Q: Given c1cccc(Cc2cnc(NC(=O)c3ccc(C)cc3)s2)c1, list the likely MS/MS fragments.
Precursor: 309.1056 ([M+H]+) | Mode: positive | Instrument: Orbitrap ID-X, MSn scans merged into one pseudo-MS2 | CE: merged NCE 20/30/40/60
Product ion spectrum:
41.0386 : 2
51.0229 : 2
63.0228 : 3
65.0384 : 61
91.0541 : 81
109.0646 : 13
119.0489 : 100
119.0599 : 21
147.0261 : 3
291.0951 : 10
309.1055 : 50
